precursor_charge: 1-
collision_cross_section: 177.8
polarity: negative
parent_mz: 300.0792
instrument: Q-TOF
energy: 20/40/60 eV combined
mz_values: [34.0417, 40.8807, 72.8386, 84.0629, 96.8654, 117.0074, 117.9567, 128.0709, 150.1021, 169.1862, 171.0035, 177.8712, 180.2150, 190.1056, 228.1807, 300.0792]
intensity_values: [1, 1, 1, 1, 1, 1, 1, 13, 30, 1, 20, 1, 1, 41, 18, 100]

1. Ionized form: [M-H]-
2. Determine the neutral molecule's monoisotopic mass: 301.0881
3. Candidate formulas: C12H16ClF4NO (+2.7 ppm), C12H19ClF3NS (-4.7 ppm), C14H17ClFNO3 (-5.4 ppm), C11H21Cl2NO4 (+5.7 ppm), C10H18F3N3S2 (-9.8 ppm); 47 CHNOPSFCl formulas within 10 ppm
4. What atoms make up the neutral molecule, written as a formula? C14H17ClFNO3
5. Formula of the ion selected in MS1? C14H16ClFNO3-
6. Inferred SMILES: O=C(O)CCCN1CCOC(c2ccc(F)c(Cl)c2)C1
7. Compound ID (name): 4-[2-(3-chloro-4-fluorophenyl)morpholin-4-yl]butanoic acid
